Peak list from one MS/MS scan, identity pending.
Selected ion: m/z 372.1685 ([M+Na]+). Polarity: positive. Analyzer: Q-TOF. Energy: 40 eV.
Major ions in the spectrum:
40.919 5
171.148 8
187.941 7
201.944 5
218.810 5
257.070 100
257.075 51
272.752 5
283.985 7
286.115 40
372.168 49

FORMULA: C21H23N3O2
SMILES: N#Cc1ccccc1-c1ccc(CNC(=O)N2CCC(CO)CC2)cc1
